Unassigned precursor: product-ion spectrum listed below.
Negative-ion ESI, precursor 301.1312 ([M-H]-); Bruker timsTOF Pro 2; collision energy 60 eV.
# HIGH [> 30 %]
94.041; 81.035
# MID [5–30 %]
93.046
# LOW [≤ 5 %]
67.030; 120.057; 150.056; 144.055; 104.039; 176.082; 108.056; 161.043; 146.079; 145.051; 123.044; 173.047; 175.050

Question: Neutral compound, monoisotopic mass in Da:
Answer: 302.1379
Question: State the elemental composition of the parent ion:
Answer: C15H17N4O3-
Question: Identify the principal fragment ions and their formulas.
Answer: 94.041 C4H4N3-, 93.046 C5H5N2-, 81.035 C5H5O-
Question: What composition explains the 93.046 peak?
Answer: C5H5N2-
Question: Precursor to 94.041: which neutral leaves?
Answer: C11H13NO3
Question: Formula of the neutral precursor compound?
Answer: C15H18N4O3
Question: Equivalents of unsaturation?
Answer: 9
Question: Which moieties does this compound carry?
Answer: amide, aniline nitrogen, furan, pyrimidine
Question: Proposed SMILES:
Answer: Cc1cocc1C(=O)NC1CCOCC1Nc1ccncn1
Question: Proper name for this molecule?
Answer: 4-methyl-N-[(3S,4S)-3-[(pyrimidin-4-yl)amino]oxan-4-yl]furan-3-carboxamide
